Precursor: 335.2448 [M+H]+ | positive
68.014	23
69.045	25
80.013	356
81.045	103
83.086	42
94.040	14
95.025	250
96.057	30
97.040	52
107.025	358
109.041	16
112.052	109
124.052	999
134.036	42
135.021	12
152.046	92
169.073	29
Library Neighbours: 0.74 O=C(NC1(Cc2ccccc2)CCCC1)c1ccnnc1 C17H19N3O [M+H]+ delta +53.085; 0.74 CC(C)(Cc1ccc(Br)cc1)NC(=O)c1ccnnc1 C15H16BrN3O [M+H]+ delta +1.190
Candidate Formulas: C18H30N4O2 (+1.9 ppm), C18H38OS2 (+3.3 ppm), C17H35ClN2O2 (-3.5 ppm), C11H27FN10O (+6.6 ppm), C13H28F2N8 (-8.9 ppm); 13 CHNOPSFCl formulas within 10 ppm
Formula: C18H30N4O2
Fragments: 124.052 C5H6N3O+, 107.025 C5H3N2O+, 80.013 C4H2NO+
Smiles: CC(NC(=O)c1cnn(CC(=O)NC2CCCCC2)c1)C(C)(C)C
Instrument: Bruker timsTOF Pro 2
Collision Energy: 60 eV
Ccs: 198.2
